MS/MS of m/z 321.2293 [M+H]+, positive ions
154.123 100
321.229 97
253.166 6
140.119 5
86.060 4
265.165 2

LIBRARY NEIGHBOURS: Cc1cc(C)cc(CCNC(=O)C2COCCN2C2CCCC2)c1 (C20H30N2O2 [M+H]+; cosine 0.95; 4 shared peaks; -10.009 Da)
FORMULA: C17H28N4O2
FRAGMENTS: 253.166 C12H21N4O2+; 154.123 C9H16NO+; 140.119 C7H14N3+; 86.060 C4H8NO+
RDBE: 6
SMILES: CC(C)(C)n1cc(NC(=O)C2COCCN2C2CCCC2)cn1
INSTRUMENT: Bruker timsTOF Pro 2
COLLISION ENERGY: 20 eV
CCS: 180.3
